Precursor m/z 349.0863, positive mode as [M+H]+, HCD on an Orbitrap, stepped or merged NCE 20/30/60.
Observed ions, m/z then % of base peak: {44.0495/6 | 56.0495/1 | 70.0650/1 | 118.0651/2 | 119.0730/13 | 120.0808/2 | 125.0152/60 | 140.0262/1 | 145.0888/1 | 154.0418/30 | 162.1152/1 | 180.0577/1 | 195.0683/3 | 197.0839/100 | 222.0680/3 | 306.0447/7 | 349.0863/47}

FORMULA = C18H18Cl2N2O
SMILES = O=C(Cc1ccc(Cl)cc1)N1CCN(c2ccc(Cl)cc2)CC1
